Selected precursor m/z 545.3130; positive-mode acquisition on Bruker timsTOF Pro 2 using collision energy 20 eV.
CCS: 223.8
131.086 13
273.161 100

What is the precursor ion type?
[2M+H]+
What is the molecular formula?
C16H20N2O2
SMILES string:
O=C1CCCC(C(=O)NCc2ccc(C3CC3)cc2)N1
